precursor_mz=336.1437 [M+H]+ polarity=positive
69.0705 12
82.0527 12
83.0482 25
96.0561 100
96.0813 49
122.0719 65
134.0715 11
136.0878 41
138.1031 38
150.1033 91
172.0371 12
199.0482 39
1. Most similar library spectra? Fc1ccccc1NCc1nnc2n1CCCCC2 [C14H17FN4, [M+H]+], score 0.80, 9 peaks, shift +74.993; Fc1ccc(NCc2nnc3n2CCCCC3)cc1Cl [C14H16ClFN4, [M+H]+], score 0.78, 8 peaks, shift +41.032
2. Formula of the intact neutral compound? C16H16F3N5
3. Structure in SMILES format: N#Cc1cc(C(F)(F)F)ccc1NCc1nnc2n1CCCCC2
4. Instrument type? Bruker timsTOF Pro 2
5. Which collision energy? 60 eV
6. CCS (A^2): 175.0
